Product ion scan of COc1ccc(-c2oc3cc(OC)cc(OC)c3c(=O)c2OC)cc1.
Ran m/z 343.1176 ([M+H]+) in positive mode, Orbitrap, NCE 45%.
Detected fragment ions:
30-100%: 282.0890 [C17H14O4+]
5-30%: 254.0939 [C16H14O3+]	297.0761 [C17H13O5+]	299.0918 [C17H15O5+]	309.0759 [C18H13O5+]	310.0841 [C18H14O5+]	327.0865 [C18H15O6+]	328.0945 [C18H16O6+]	343.1175 [C19H19O6+]
0-5%: 239.0701	285.0763 [C16H13O5+]	298.0839 [C17H14O5+]
